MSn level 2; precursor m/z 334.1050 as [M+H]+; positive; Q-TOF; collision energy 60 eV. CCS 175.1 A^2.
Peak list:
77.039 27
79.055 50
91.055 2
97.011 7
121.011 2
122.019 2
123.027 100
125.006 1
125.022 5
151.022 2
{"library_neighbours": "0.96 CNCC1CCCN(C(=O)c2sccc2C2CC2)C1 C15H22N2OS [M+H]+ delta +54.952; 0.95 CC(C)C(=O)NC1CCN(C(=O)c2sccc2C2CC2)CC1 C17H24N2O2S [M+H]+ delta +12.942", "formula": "C16H19N3OS2", "name": "1-(3-cyclopropylthiophene-2-carbonyl)-4-(4-methyl-1,3-thiazol-2-yl)piperazine", "smiles": "Cc1csc(N2CCN(C(=O)c3sccc3C3CC3)CC2)n1"}
